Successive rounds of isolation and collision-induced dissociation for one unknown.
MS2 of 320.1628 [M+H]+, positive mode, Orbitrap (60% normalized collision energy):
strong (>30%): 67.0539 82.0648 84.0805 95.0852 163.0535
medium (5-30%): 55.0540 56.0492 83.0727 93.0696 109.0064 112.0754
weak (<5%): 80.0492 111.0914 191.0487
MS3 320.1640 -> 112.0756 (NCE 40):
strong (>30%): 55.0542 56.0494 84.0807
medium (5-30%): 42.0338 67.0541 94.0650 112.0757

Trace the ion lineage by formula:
C13H26N3O4S+ -(C7H16N2O3S)-> C6H10NO+
{"formula": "C13H25N3O4S", "smiles": "NS(=O)(=O)N1CCC(C(=O)NC2CCC(CO)CC2)CC1"}
